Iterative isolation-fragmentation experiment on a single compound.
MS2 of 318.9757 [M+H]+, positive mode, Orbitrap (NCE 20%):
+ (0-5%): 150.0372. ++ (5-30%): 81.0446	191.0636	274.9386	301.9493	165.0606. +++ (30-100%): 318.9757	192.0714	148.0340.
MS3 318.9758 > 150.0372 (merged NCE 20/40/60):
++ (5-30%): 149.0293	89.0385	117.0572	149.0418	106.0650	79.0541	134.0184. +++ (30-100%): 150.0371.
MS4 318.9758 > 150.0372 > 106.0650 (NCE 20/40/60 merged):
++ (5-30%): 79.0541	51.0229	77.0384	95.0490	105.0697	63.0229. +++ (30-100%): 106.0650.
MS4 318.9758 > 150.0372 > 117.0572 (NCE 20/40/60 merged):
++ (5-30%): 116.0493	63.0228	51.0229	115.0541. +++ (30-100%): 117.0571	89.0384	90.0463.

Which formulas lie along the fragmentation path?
C10H12IN2S+ -(C2H4IN)-> C8H8NS+ -(CS)-> C7H8N+
C10H12IN2S+ -(C2H4IN)-> C8H8NS+ -(HS)-> C8H7N+
Which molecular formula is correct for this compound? C10H11IN2S
What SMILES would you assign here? Cc1sc(C)c(C2C=CNC=N2)c1I
